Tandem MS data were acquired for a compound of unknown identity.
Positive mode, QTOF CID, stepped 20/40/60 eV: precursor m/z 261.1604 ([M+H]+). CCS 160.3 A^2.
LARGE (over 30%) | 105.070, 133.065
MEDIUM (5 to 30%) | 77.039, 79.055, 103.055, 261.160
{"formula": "C15H20N2O2", "smiles": "Cc1cccc(C(=O)N2CCC(CC(N)=O)C2)c1C"}
